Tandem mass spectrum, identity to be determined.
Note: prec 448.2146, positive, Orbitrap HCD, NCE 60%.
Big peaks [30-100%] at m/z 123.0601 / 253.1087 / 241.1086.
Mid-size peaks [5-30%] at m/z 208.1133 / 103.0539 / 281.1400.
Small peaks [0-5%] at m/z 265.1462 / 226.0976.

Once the [M+H]+ adduct is accounted for, M = 448.2146 - 1.0073 = 447.2073 Da.
69 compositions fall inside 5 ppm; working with C25H26FN5O2 (+0.6 ppm; RDBE 15).
Fragment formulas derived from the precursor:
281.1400 C16H17N4O+, loss of C9H10FNO
253.1087 C14H13N4O+, loss of C11H14FNO
241.1086 C13H13N4O+, loss of C12H14FNO
208.1133 C12H15FNO+, loss of C13H12N4O
123.0601 C8H8F+, loss of C17H19N5O2
103.0539 C8H7+, loss of C17H20FN5O2
Likely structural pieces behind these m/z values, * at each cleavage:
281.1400 *CCCn1nc(C)c2cn(-c3ccc(C)cc3)nc2c1=O
253.1087 *Cn1nc(C)c2cn(-c3ccc(C)cc3)nc2c1=O
241.1086 *n1nc(C)c2cn(-c3ccc(C)cc3)nc2c1=O
208.1133 *CCCC(=O)NCCc1ccc(F)cc1
On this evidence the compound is K-Ras-PDEdelta-IN-1 (C25H26FN5O2), SMILES Cc1ccc(-n2cc3c(C)nn(CCCC(=O)NCCc4ccc(F)cc4)c(=O)c3n2)cc1.
